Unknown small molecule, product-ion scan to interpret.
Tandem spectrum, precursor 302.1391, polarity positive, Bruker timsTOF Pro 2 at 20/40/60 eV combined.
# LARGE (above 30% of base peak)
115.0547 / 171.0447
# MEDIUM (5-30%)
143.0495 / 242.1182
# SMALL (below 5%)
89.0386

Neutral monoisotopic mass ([M+H]+): 302.1391 - 1.0073 = 301.1318 Da
10 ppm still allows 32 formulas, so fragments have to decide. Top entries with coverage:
C10H19N7O2S -0.9 ppm, 90%
C8H21FN5O4P +1.0 ppm, 98%
C17H19NO4 +1.4 ppm, 100%
C9H23N3O6S +3.5 ppm, 61%
C10H16FN7O3 +6.5 ppm, 90%
Rather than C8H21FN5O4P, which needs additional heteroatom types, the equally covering C17H19NO4 is selected (+1.4 ppm, RDBE 9).
Explaining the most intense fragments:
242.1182 C15H16NO2+, loss of C2H4O2
171.0447 C11H7O2+, loss of C6H13NO2
143.0495 C10H7O+, loss of C7H13NO3
115.0547 C9H7+, loss of C8H13NO4
89.0386 C7H5+, loss of C10H15NO4
Suggested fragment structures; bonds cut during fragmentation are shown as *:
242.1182 *C(NC(=O)c1cccc(-c2ccoc2)c1)C(C)C
171.0447 *C(=O)c1cccc(-c2ccoc2)c1
143.0495 *c1cccc(-c2ccoc2)c1
The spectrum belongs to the C17H19NO4 compound COC(=O)C(NC(=O)c1cccc(-c2ccoc2)c1)C(C)C.
